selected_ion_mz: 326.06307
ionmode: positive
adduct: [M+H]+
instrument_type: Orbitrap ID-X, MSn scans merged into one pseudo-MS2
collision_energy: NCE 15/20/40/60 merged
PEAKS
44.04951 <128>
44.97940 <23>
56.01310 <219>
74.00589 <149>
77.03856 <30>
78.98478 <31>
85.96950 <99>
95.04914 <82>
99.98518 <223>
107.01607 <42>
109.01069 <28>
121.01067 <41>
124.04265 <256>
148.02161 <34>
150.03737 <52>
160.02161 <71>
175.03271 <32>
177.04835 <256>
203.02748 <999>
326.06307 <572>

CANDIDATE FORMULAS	C11H15ClF2N3O2P (-0.2 ppm), C13H15N3O3S2 (+1.0 ppm), C10H16FN3O4S2 (-2.6 ppm), C9H19F3NO2PS2 (+3.4 ppm); 44 CHNOPSFCl formulas within 5 ppm
FORMULA	C13H15N3O3S2
DIAGNOSTIC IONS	77.03856 = phenyl
SMILES	CS(=O)(=O)CCNC(=O)Nc1cc(-c2ccccc2)ns1
